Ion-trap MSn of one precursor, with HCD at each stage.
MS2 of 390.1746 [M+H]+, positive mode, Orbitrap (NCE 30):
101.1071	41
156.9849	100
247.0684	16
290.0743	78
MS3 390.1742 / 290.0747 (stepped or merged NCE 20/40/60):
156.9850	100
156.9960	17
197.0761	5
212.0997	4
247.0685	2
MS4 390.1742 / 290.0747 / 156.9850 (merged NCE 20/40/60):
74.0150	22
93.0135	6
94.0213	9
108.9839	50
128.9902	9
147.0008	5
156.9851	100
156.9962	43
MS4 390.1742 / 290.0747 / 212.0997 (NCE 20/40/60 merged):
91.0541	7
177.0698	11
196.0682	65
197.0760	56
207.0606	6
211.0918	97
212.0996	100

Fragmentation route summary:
C21H26ClFN3O+, minus C5H12N2 gives C16H14ClFNO+, minus C9H11N gives C7H3ClFO+
Formula: C21H25ClFN3O
Smiles: Cc1ccc(C(CNC(=O)c2c(F)cccc2Cl)N2CCN(C)CC2)cc1
